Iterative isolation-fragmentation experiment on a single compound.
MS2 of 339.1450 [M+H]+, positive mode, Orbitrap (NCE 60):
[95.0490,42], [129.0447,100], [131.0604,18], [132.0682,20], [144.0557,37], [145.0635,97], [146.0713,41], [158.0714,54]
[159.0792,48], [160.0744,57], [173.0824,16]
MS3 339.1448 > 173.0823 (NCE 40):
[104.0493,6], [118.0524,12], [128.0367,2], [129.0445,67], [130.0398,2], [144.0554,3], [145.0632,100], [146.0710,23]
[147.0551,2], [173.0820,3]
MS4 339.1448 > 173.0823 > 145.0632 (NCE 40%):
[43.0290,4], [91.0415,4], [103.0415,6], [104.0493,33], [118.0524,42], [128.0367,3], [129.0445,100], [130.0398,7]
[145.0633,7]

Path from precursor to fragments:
C18H19N4O3+ -(C9H10O3)-> C9H9N4+ -(CH2N)-> C8H7N3+
{"formula": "C18H18N4O3", "smiles": "CCOc1ccccc1OCC(=O)NN=C1N=C(N)c2ccccc21"}
